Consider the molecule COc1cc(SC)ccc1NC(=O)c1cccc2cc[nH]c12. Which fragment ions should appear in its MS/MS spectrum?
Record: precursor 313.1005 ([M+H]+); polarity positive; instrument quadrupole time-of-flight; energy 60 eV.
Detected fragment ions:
strong (>30%): 116.050 [C8H6N+]
medium (5-30%): 144.046 [C9H6NO+] 89.039 [C7H5+]
CCS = 175.4
